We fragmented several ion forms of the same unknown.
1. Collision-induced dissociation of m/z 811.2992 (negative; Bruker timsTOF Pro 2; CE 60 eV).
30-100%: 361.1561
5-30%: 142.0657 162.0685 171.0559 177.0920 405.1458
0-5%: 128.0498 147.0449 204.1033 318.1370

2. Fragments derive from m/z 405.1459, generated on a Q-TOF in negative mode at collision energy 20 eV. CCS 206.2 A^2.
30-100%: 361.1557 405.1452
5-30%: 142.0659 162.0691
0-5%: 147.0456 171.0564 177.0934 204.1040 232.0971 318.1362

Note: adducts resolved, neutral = 406.1532 from 811.2992 as [2M-H]-; 406.1532 from 405.1459 as [M-H]-.
FORMULA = C23H22N2O5
FRAGMENTS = from the [2M-H]- precursor, 405.1458 C23H21N2O5-, 361.1561 C22H21N2O3-, 177.0920 C11H13O2-, 171.0559 C10H7N2O-, 142.0657 C10H8N-
SMILES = COc1cc2c(cc1OC)C(CC(=O)O)N(C(=O)c1ccc3ccccc3n1)CC2
